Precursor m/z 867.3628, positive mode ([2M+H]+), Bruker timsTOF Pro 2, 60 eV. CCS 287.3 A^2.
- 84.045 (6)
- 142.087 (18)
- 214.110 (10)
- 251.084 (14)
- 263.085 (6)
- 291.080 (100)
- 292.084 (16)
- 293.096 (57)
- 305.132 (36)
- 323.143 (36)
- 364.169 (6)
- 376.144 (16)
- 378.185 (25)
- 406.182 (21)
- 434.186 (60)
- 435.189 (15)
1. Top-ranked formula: C20H27N5O4S
2. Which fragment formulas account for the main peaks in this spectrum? 434.186 C20H28N5O4S+; 376.144 C17H22N5O3S+; 84.045 C4H6NO+
3. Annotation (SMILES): Cc1c(C(=O)N2CC(C)OC(C)C2)nnn1-c1cccc2c1CCN(S(C)(=O)=O)C2
